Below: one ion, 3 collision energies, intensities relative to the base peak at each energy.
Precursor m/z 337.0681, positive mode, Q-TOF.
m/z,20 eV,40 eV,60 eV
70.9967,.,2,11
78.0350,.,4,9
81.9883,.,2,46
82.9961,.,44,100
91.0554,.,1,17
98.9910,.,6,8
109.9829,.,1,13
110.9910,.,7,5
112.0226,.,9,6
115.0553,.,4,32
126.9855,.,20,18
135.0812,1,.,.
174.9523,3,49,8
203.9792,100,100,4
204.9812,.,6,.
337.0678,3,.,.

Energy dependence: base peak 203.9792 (C6H6NO3S2+) at low CE -> 82.9961 (C4H3S+) at high CE.
Which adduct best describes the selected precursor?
[M+H]+
Note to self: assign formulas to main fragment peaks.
203.9792 C6H6NO3S2+, 174.9523 C5H3O3S2+, 115.0553 C9H7+, 109.9829 C5H2OS+, 91.0554 C7H7+, 82.9961 C4H3S+, 81.9883 C4H2S+
Top-ranked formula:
C15H16N2O3S2
Top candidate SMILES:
CNS(=O)(=O)c1csc(C(=O)NC2(c3ccccc3)CC2)c1
Name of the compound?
4-(methylsulfamoyl)-N-(1-phenylcyclopropyl)thiophene-2-carboxamide
